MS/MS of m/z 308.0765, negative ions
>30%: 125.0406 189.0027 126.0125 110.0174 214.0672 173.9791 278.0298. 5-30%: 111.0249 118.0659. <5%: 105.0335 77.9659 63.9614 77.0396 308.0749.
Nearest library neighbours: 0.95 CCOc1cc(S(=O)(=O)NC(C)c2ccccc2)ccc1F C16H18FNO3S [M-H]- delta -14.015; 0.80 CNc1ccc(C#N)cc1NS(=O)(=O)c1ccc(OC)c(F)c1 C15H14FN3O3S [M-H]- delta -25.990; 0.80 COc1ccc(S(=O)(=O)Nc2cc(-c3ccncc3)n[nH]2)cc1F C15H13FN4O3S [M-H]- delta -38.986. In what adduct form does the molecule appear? [M-H]-. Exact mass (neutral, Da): 309.0835. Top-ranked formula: C15H16FNO3S. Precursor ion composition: C15H15FNO3S-. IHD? 8. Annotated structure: COc1cc(S(=O)(=O)NC(C)c2ccccc2)ccc1F. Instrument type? Bruker timsTOF Pro 2. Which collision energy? 40 eV. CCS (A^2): 167.7.
